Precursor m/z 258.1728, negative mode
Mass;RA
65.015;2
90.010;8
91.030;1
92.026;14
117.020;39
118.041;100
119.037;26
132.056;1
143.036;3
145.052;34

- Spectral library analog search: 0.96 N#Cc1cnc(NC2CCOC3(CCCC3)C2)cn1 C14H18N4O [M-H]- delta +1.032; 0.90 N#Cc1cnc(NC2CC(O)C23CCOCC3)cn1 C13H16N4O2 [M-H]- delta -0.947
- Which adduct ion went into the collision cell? [M-H]-
- Neutral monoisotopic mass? 259.1797
- Write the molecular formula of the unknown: C14H21N5
- What's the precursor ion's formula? C14H20N5-
- Canonical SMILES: CCCCN1CCC(Nc2cnc(C#N)cn2)CC1
- Instrument: Bruker timsTOF Pro 2
- Collision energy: 60 eV
- CCS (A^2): 169.9
